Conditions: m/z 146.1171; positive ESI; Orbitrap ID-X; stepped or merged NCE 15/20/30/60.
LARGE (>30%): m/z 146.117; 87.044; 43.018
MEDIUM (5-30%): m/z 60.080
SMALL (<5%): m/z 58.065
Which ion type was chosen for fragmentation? [M]+. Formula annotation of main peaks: 87.044 C4H7O2+; 60.080 C3H10N+; 43.018 C2H3O+. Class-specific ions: 60.080 = protonated trimethylamine. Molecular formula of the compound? C7H16NO2+. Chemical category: Organic nitrogen compounds > Organonitrogen compounds > Quaternary ammonium salts. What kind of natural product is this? Fatty acids / Fatty esters / Wax monoesters. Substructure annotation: ester, quaternary ammonium. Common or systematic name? acetylcholine. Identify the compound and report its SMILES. CC(=O)OCC[N+](C)(C)C.
